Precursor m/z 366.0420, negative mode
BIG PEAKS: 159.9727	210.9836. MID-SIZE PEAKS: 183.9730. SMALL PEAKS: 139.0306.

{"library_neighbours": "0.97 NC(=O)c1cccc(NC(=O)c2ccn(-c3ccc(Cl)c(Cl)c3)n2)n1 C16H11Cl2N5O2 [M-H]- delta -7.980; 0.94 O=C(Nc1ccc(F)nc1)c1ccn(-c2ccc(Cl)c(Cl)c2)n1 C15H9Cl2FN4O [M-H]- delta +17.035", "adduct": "[M-H]-", "formula": "C16H15Cl2N3O3", "precursor_ion": "C16H14Cl2N3O3-", "fragments": "210.9836 C9H5Cl2N2-, 139.0306 C9H3N2-", "rdbe": "10", "smiles": "CC1(C(=O)O)CCN(C(=O)c2ccn(-c3ccc(Cl)c(Cl)c3)n2)C1", "instrument": "Bruker timsTOF Pro 2", "collision_energy": "40 eV", "ccs": "195.3"}
